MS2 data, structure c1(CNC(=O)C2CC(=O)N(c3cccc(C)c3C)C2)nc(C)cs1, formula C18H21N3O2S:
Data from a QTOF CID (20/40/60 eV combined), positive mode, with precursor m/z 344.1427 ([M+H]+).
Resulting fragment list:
72.0043 2
77.0398 2 C6H5+
79.0554 3
91.0553 2 C7H7+
103.0551 3 C8H7+
105.0709 14 C8H9+
107.0862 2 C8H11+
112.0225 49 C5H6NS+
119.0751 2
129.0490 2 C5H9N2S+
134.0974 100 C9H12N+
144.0822 2 C10H10N+
145.0894 2 C10H11N+
146.0611 4 C9H8NO+
160.0766 2 C10H10NO+
188.1079 6 C12H14NO+
211.0546 55
216.1022 3 C13H14NO2+
326.1335 3 C18H20N3OS+
344.1435 80 C18H22N3O2S+
